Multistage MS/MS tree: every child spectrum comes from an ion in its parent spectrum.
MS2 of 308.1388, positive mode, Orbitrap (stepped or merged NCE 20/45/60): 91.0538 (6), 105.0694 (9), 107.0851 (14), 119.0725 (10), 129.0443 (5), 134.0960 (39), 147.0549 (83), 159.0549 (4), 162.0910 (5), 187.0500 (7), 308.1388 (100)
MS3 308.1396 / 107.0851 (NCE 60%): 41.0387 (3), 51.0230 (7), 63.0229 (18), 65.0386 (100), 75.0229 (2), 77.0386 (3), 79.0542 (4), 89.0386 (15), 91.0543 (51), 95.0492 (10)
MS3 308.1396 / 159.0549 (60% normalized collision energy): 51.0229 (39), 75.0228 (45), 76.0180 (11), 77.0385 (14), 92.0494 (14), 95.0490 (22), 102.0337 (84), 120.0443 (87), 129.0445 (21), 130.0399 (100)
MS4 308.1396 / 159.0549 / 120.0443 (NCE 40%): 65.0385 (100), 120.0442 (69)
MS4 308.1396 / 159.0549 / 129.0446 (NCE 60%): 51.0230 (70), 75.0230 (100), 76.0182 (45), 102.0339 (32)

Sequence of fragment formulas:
C18H18N3O2+, minus C10H7N3O2 gives C8H11+
C18H18N3O2+, minus C9H11NO gives C9H7N2O+, minus C2HN gives C7H6NO+
C18H18N3O2+, minus C9H11NO gives C9H7N2O+, minus CH2O gives C8H5N2+
- Adduct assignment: [M+H]+
- What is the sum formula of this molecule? C18H17N3O2
- Name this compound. N-(2,5-dimethylphenyl)-2-(4-oxo-3(4H)-quinazolinyl)acetamide
- Candidate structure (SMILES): N(C(=O)Cn1cnc2ccccc2c1=O)c1cc(C)ccc1C
